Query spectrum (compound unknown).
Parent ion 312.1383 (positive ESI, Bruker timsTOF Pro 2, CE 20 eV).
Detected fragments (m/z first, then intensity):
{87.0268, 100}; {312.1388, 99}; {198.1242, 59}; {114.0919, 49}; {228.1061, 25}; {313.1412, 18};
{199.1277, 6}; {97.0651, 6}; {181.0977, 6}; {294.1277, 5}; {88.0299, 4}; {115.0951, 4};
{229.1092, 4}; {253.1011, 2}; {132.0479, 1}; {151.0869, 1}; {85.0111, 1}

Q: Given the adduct [M+H]+, what is the neutral mass? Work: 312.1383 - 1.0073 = 311.1310 Da.
Tolerance 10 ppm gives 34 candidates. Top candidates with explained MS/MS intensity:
C11H22FN3O4S -1.5 ppm, 89%
C14H21N3O3S +2.1 ppm, 91%
C8H22N7O2PS +5.4 ppm, 89%
Coverage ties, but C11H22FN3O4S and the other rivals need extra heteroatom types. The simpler C14H21N3O3S is right (+2.1 ppm; RDBE 6).
Fragment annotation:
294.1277 C14H20N3O2S+, loss of water (H2O)
228.1061 C11H18NO2S+, loss of C3H4N2O
198.1242 C9H16N3O2+, loss of C5H6OS
181.0977 C9H13N2O2+, loss of C5H9NOS
114.0919 C6H12NO+, loss of C8H10N2O2S
97.0651 C6H9O+, loss of C8H13N3O2S
87.0268 C4H7S+, loss of C10H15N3O3
Fragment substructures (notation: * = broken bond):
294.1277 *CCC(CC*)C(NC(=O)C1CCCS1)c1nc(C)no1
228.1061 *C(NC(=O)C1CCCS1)C1CCOCC1
198.1242 *NC(c1nc(C)no1)C1CCOCC1
181.0977 *C(c1nc(C)no1)C1CCOCC1
It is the C14H21N3O3S compound drawn as Cc1noc(C(NC(=O)C2CCCS2)C2CCOCC2)n1.
Stereo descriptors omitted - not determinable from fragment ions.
